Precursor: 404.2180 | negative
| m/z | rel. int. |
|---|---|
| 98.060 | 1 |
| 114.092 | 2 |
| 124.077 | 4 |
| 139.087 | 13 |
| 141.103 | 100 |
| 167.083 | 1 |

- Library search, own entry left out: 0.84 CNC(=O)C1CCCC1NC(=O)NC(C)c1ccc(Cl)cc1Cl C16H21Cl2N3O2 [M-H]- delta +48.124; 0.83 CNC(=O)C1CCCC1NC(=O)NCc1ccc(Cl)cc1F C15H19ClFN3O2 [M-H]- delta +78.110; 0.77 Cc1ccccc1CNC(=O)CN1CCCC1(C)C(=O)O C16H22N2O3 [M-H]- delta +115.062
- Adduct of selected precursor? [M+HCOO]-
- Deduce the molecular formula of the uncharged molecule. C20H29N3O3
- Top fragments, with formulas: 141.103 C7H13N2O-, 139.087 C7H11N2O-, 124.077 C7H10NO-
- Structure, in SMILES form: C1CCC(CNC(=O)NC2CCCC2C(=O)NC)c2ccc(OC)cc21
- Instrument: Bruker timsTOF Pro 2
- Collision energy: 40 eV
- CCS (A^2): 202.4
